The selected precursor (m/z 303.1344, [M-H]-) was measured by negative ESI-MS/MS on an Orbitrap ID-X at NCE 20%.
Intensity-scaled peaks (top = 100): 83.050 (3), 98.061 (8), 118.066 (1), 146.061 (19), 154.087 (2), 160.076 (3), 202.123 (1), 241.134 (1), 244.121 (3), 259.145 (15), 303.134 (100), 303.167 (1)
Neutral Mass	304.1423
Precursor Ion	C16H19N2O4-
Fragments	259.145 C15H19N2O2-, 146.061 C9H8NO-, 98.061 C5H8NO-
Neutral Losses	CO2 (carbon dioxide) to 259.145
Formula	C16H20N2O4
Rdbe	8
Groups	carboxylic acid, amide, lactam, benzene ring
Smiles	C1CCN(CC(=O)N(C)Cc2ccc(C(=O)O)cc2)C(=O)C1
